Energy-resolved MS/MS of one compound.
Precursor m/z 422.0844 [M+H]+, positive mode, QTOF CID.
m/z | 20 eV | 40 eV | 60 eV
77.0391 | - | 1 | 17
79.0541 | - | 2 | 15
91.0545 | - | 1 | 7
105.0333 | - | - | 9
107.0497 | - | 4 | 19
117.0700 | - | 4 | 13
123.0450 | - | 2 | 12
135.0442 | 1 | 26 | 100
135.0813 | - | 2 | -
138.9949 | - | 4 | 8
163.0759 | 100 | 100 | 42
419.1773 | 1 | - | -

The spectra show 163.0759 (C10H11O2+) as the strongest signal at low energy, with 135.0442 (C8H7O2+) taking its place at high energy.
Determine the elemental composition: C20H20ClNO5S
Compound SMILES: O=C(NCc1cccc2c1OCCCO2)C1(S(=O)(=O)c2ccc(Cl)cc2)CC1
